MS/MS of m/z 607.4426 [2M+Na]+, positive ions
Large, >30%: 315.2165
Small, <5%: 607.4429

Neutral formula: C16H28N4O
Instrument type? Bruker timsTOF Pro 2
Which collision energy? 20 eV
Collision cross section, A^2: 273.9
